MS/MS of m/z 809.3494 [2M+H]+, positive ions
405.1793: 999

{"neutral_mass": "404.1709", "formula": "C20H20N8O2", "rdbe": "15", "instrument": "Bruker timsTOF Pro 2", "collision_energy": "20 eV", "ccs": "273.6"}
